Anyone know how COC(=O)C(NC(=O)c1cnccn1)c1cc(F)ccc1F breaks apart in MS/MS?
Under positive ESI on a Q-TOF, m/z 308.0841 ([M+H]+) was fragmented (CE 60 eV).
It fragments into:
STRONG (above 30% of base peak)	79.029 [C4H3N2+]	127.036 [C7H5F2+]
MEDIUM (5-30%)	81.045 [C4H5N2+]	95.030 [C6H4F+]	109.046	114.027 [C6H4F2+]	141.015 [C7H3F2O+]	142.047 [C7H6F2N+]	157.046 [C8H7F2O+]
WEAK (below 5%)	83.030	140.032 [C7H4F2N+]	142.023
Collision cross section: 162.4
